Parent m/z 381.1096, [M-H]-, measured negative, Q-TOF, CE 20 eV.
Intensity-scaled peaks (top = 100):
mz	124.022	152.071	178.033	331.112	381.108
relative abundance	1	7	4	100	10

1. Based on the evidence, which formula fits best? C18H20F2N2O3S
2. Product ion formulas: 331.112 C17H19N2O3S-; 178.033 C9H8NOS-; 152.071 C8H10NO2-
3. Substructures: amide; imide; thioether; benzene ring
4. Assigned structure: O=C(CCN1C(=O)C2CCCCC2C1=O)Nc1ccccc1SC(F)F
